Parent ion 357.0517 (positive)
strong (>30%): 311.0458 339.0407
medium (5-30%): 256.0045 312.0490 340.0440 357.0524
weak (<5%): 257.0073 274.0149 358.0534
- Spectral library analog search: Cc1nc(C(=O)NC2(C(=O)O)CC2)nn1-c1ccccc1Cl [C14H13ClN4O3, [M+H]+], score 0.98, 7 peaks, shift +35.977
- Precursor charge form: [M+H]+
- Formula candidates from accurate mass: C15H11F3N2O3S (+0.5 ppm), C10H12ClF3N6OS (+2.9 ppm), C7H16ClF3N6OS2 (-6.6 ppm), C10H17F4O5PS (-7.4 ppm); 160 CHNOPSFCl formulas within 10 ppm
- Based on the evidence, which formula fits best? C15H11F3N2O3S
- Structural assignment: O=C(NC1(C(=O)O)CC1)c1csc(-c2cccc(C(F)(F)F)c2)n1
- MS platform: Bruker timsTOF Pro 2
- Energy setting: 20 eV
- CCS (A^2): 179.5
